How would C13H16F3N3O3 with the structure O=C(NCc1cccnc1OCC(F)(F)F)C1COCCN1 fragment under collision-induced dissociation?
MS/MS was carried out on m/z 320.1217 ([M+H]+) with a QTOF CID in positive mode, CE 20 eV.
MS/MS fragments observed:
strong (>30%): 86.0605 [C4H8NO+] 190.0483 [C8H7F3NO+] 207.0745 [C8H10F3N2O+] 320.1222 [C13H17F3N3O3+]
weak (<5%): 275.1005 [C12H14F3N2O2+]
CCS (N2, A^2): 166.3
